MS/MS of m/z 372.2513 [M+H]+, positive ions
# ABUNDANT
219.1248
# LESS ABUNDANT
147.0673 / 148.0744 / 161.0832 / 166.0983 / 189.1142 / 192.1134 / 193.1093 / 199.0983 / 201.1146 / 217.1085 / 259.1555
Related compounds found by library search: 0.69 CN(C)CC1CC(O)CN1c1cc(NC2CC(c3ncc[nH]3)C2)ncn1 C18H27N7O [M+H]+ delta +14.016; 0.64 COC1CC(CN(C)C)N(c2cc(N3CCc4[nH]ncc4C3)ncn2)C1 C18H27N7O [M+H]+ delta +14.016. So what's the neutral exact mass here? 371.2434. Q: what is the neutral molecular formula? C19H29N7O. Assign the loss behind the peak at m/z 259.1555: C5H11N3. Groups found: alcohol; tertiary amine; pyrrolidine; imidazole; pyrimidine. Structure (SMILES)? CN(C)CC1CC(O)CN1c1cc(NC2CC(Cn3ccnc3)C2)ncn1. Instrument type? Bruker timsTOF Pro 2. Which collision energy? 60 eV. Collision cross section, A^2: 191.1.
